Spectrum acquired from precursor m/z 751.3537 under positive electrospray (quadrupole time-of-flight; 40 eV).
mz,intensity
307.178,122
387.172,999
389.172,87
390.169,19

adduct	[2M+Na]+
formula	C19H28N2O3S
fragments	307.178 C18H24N2NaO+
name	N-[(1-methanesulfonylcyclohexyl)methyl]-3-phenylpyrrolidine-1-carboxamide
smiles	CS(=O)(=O)C1(CNC(=O)N2CCC(c3ccccc3)C2)CCCCC1
